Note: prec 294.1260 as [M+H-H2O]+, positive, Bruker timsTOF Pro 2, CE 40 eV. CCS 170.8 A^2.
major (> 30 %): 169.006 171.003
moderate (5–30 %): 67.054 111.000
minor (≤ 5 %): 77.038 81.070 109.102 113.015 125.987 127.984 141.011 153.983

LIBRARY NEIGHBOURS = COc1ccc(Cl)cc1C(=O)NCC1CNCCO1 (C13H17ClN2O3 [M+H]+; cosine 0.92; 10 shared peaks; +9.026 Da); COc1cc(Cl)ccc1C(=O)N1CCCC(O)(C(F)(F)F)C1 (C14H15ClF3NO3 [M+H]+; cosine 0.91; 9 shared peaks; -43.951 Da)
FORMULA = C16H22ClNO3
SMILES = Clc1ccc(C(=O)NCC2(O)CCCCCC2)c(OC)c1
